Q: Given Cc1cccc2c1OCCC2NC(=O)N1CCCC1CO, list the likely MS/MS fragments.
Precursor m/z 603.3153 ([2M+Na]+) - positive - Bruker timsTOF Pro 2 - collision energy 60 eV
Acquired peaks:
strong (>30%): 124.0740 [C5H11NNaO+] 313.1531 [C16H22N2NaO3+]
medium (5-30%): 70.0655 [C4H8N+]
weak (<5%): 91.0543 [C7H7+] 124.9999 [C7H2NaO+]
CCS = 237.8
